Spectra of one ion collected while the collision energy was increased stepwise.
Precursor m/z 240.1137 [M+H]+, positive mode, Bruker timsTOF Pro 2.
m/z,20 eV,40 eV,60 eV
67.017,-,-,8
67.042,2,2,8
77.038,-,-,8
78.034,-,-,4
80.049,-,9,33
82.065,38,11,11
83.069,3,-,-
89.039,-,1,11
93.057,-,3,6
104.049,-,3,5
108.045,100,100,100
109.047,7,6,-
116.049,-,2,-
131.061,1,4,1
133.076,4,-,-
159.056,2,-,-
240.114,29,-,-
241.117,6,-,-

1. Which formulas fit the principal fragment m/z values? 108.045 C6H6NO+, 89.039 C7H5+, 82.065 C5H8N+, 80.049 C5H6N+
2. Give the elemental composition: C14H13N3O
3. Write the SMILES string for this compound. Cc1[nH]ccc1C(=O)Nc1ccc(CC#N)cc1
4. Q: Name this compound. N-[4-(cyanomethyl)phenyl]-2-methyl-1H-pyrrole-3-carboxamide
